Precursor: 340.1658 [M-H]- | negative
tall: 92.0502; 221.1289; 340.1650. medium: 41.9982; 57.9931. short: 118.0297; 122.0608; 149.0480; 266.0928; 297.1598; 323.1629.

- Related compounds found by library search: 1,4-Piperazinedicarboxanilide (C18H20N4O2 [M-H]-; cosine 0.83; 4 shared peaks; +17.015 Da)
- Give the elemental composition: C19H23N3O3
- Peak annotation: 221.1289 C12H17N2O2-; 92.0502 C6H6N-; 57.9931 CNO2-
- Key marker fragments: 41.9982 = cyanate
- Total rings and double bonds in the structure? 10
- SMILES: CCCCN(Cc1ccc(C(=O)NO)cc1)C(=O)Nc1ccccc1
- Identified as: Nexturastat A
- Which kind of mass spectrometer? Orbitrap ID-X
- Energy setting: NCE 20/30/60 merged
